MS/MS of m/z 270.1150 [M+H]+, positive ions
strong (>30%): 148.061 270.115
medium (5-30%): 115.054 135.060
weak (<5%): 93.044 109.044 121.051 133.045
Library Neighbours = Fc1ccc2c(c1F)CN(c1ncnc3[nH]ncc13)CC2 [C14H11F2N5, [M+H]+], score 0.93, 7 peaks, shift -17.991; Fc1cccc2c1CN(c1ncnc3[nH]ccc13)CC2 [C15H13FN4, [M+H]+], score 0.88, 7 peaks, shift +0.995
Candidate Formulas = C8H20ClN5OS (+0.1 ppm), C14H12FN5 (+0.2 ppm), C7H20N5O2PS (+0.7 ppm); 7 CHNOPSFCl formulas within 5 ppm
Formula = C14H12FN5
Precursor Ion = C14H13FN5+
Diagnostic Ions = 109.044 = fluorobenzyl
Smiles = Fc1cccc2c1CN(c1ncnc3[nH]ncc13)CC2
Name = 8-fluoro-2-{1H-pyrazolo[3,4-d]pyrimidin-4-yl}-1,2,3,4-tetrahydroisoquinoline
Instrument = Orbitrap ID-X
Collision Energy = NCE 20/60 merged
